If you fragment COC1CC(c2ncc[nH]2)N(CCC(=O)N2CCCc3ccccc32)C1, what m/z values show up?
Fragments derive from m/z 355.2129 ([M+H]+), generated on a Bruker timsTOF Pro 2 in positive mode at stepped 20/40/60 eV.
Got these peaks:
287.1759	100	C17H23N2O2+
80.0495	64	C5H6N+
355.2137	62	C20H27N4O2+
188.1076	57	C12H14NO+
134.0969	43	C9H12N+
132.0449	36	C8H6NO+
160.0763	28	C10H10NO+
255.1499	27	C16H19N2O+
CCS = 187.6
